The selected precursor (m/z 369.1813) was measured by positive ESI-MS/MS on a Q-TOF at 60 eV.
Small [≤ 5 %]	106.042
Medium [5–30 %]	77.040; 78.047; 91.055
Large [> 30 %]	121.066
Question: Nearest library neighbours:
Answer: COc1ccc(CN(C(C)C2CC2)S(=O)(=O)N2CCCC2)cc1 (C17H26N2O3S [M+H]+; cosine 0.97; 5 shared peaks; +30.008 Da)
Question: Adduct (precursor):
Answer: [M+H]+
Question: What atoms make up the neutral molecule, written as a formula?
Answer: C21H24N2O4
Question: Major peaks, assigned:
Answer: 121.066 C8H9O+, 91.055 C7H7+, 78.047 C6H6+, 77.040 C6H5+
Question: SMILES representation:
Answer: C1CCN(C(=O)c2cccc(C(=O)O)c2)CCN1Cc1ccc(OC)cc1
